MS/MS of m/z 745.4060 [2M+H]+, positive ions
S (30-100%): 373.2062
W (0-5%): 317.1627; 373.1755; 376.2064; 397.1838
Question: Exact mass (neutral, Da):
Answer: 372.1984
Question: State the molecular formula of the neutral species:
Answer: C20H28N4OS
Question: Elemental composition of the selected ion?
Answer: C40H57N8O2S2+
Question: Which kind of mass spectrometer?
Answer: Bruker timsTOF Pro 2
Question: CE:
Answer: 20 eV
